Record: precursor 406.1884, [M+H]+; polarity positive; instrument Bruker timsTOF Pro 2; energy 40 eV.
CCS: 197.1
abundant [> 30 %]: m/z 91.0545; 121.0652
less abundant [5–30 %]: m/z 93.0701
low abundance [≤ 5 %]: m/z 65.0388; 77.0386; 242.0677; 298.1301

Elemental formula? C22H23N5O3. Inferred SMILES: CCCCn1c(=O)[nH]c(=O)c2c1nc(-c1ccccn1)n2Cc1ccccc1OC.
